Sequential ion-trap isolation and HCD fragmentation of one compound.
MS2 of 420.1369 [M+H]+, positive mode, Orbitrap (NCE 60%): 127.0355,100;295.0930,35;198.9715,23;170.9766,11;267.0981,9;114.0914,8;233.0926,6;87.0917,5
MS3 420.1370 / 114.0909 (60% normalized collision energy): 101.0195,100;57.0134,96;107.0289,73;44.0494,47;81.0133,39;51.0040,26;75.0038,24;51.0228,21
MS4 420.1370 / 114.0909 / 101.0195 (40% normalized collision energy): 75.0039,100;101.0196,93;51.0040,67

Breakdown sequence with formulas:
C20H20F2N3O5+, minus C14H8F2N2O4 gives C6H12NO+
1. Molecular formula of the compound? C20H19F2N3O5
2. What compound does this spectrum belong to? Dolutegravir
3. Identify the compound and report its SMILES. CC1CCOC2Cn3cc(C(=O)NCc4ccc(F)cc4F)c(=O)c(O)c3C(=O)N12
